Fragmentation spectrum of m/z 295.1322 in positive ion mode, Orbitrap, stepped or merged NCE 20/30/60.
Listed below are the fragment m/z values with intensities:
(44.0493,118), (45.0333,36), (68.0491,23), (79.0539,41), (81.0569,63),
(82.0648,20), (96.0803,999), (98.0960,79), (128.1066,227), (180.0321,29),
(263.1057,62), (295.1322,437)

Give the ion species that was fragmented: [M+H]+. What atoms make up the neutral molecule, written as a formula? C14H19ClN4O. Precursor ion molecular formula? C14H20ClN4O+. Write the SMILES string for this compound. COCC1(CNc2nc(C)c(C#N)cc2Cl)CCCN1. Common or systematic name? 5-chloro-6-({[2-(methoxymethyl)pyrrolidin-2-yl]methyl}amino)-2-methylpyridine-3-carbonitrile.
